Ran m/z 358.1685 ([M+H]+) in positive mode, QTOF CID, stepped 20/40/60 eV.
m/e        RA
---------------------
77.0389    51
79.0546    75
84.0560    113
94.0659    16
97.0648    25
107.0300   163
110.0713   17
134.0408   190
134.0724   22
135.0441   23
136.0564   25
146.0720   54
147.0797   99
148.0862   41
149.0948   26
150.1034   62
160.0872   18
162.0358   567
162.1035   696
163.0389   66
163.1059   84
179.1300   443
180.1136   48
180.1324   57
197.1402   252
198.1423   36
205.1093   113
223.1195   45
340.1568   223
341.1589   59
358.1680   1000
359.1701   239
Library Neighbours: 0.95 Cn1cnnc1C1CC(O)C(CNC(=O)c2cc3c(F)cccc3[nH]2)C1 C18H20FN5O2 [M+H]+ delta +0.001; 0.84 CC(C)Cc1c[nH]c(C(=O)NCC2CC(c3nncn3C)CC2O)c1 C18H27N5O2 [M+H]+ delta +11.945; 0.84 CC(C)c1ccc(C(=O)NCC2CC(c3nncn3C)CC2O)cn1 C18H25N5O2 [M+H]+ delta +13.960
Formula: C18H20FN5O2
Neutral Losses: H2O (water) to 340.1568
Diagnostic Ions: 77.0389 = phenyl
Smiles: Cn1cnnc1C1CC(O)C(CNC(=O)c2cc3cc(F)ccc3[nH]2)C1
